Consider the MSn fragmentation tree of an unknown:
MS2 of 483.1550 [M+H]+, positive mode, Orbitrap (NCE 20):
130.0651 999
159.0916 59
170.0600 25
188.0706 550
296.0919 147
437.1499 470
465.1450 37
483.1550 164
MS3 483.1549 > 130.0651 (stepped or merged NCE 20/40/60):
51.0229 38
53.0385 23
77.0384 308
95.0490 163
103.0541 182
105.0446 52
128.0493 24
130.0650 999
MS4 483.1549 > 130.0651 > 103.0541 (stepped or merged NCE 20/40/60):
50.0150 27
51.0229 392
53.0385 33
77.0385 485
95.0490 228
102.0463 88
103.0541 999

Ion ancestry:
C28H23N2O6+ -(C19H15NO6)-> C9H8N+ -(CHN)-> C8H7+
Which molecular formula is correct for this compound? C28H22N2O6. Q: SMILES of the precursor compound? O=C(COc1ccc2c(-c3ccccc3)cc(=O)oc2c1)NC(Cc1c[nH]c2ccccc12)C(=O)O.
